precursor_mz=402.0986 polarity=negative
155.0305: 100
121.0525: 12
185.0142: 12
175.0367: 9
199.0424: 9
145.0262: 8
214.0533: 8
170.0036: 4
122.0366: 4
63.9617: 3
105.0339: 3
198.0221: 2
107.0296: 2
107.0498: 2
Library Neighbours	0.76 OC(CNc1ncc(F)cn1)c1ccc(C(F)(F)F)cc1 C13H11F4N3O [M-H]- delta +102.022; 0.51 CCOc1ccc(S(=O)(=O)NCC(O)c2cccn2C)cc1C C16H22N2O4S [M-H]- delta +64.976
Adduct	[M-H]-
Neutral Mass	403.1065
Formula	C18H20F3NO4S
Precursor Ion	C18H19F3NO4S-
Fragments	214.0533 C9H12NO3S-; 199.0424 C9H11O3S-; 185.0142 C7H7NO3S-; 145.0262 C7H4F3-; 63.9617 O2S-
Groups	alcohol; sulfonamide; benzene ring; trifluoromethyl
Smiles	CCOc1ccc(S(=O)(=O)NCC(O)c2ccc(C(F)(F)F)cc2)cc1C
Instrument	Orbitrap ID-X
Collision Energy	NCE 60
